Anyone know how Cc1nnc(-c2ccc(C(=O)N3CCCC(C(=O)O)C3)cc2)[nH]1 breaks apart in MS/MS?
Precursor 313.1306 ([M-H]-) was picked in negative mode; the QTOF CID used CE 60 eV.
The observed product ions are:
strong (>30%): 115.0429 [C8H5N-] 157.0644 [C11H9O-] 158.0722 [C9H8N3-]
weak (<5%): 116.0506 [C8H6N-] 130.0682 213.0778 [C11H9N4O-]
